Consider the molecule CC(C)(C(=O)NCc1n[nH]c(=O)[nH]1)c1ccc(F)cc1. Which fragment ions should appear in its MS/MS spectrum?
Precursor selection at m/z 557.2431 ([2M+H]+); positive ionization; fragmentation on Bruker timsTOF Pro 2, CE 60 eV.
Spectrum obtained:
137.0765 : 100
115.0621 : 9
109.0448 : 12
98.0357 : 5
Ion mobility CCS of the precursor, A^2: 232.2
